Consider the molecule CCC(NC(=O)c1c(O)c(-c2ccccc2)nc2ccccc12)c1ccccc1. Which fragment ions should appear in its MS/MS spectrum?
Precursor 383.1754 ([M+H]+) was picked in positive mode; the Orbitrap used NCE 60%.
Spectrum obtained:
{91.0543, 48}
{119.0858, 3}
{165.0702, 26}
{192.0812, 5}
{204.0813, 14}
{220.0762, 100}
{247.0873, 5}
{248.0711, 66}
{266.0818, 3}
